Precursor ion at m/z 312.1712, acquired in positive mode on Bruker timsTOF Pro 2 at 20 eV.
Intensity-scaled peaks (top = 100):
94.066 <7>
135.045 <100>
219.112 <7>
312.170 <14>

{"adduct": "[M+H]+", "neutral_mass": "311.1634", "candidate_formulas": "C13H24F3N3S (-1.2 ppm), C18H21N3O2 (+1.8 ppm), C17H26ClNO2 (-4.1 ppm), C11H26N3O5P (+9.4 ppm); 26 CHNOPSFCl formulas within 10 ppm", "formula": "C18H21N3O2", "fragments": "219.112 C12H15N2O2+, 135.045 C8H7O2+, 94.066 C6H8N+", "smiles": "c1cccc(OC)c1C(=O)N1CCN(Cc2cccnc2)CC1", "name": "1-(2-methoxybenzoyl)-4-[(pyridin-3-yl)methyl]piperazine"}
